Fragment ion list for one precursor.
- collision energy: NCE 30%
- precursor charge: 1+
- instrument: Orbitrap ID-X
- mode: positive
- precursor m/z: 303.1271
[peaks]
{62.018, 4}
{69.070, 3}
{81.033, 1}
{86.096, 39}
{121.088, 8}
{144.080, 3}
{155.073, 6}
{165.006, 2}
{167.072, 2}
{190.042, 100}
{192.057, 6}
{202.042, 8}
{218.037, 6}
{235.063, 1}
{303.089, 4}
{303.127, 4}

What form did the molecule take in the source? [M+H]+. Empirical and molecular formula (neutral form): C17H19ClN2O. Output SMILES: O=C(Cc1cccn1-c1ccc(Cl)cc1)NC1CCCC1.
